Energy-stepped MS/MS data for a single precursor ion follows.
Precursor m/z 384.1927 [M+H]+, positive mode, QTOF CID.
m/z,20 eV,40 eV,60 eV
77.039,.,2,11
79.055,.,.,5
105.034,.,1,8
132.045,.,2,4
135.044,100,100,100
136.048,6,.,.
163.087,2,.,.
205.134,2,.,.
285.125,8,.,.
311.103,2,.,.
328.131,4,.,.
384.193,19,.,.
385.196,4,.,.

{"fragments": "135.044 C8H7O2+; 77.039 C6H5+", "formula": "C21H25N3O4", "smiles": "C(Nc1ccccc1C(=O)NC(C)(C)C)C(=O)NCc1ccc2c(c1)OCO2", "name": "2-[({[(1,3-dioxaindan-5-yl)methyl]carbamoyl}methyl)amino]-N-tert-butylbenzamide"}
